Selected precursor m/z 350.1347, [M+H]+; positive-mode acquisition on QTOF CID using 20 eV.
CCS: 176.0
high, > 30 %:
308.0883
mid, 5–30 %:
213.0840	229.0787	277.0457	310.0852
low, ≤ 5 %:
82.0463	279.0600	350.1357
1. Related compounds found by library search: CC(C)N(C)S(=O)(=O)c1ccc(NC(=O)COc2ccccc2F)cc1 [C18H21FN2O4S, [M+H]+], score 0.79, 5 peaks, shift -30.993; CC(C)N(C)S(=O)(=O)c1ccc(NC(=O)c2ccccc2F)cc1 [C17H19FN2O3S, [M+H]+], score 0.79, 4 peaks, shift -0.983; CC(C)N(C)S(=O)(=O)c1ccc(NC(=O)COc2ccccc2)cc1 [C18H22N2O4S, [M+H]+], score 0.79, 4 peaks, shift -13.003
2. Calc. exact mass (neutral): 349.1272
3. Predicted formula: C14H21F2N3O3S
4. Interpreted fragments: 308.0883 C11H16F2N3O3S+; 277.0457 C10H11F2N2O3S+; 213.0840 C10H11F2N2O+
5. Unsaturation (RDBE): 5
6. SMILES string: CC(C)N(C)S(=O)(=O)c1ccc(CNC(=O)NCC(F)F)cc1
